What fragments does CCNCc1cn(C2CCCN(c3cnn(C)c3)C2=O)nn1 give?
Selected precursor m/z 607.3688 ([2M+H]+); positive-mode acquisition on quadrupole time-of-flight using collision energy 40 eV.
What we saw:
strong (>30%): 150.1032 231.1246 304.1907
medium (5-30%): 108.0813 151.1233 180.1141 221.1393 276.1809
weak (<5%): 178.0946 221.0848
Ion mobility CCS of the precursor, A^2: 232.4
